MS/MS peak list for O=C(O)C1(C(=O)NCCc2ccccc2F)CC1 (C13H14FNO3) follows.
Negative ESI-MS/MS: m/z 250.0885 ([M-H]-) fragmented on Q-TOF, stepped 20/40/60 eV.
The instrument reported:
84.0450 100 C4H6NO-
109.0455 22 C7H6F-
116.0513 3
118.0665 3 C8H8N-
157.0658 4
186.0923 19 C12H12NO-
250.0879 41 C13H13FNO3-
CCS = 159.4
